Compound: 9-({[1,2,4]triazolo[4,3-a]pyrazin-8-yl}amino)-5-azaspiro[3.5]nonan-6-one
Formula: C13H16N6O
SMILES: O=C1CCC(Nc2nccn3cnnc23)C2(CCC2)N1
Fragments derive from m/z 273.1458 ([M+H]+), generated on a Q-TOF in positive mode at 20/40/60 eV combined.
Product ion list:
82.067:46 93.069:15 109.052:48 119.060:14 136.063:100 138.091:34 226.123:14
